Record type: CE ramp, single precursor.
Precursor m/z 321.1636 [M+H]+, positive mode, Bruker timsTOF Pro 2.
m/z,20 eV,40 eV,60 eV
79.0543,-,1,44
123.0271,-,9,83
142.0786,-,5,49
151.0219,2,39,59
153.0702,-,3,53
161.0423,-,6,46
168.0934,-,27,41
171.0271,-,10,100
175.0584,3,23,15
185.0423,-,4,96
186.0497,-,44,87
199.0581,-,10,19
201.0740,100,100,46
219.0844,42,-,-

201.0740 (C13H13S+) rules the low-energy spectrum, and 171.0271 (C11H7S+) rules the high-energy one.
Question: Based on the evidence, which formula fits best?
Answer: C17H24N2O2S
Question: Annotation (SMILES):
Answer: CC(=O)NCCNC(=O)c1cc(C)ccc1SC1CCCC1
Question: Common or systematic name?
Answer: N-(2-{[2-(cyclopentylsulfanyl)-5-methylphenyl]formamido}ethyl)acetamide
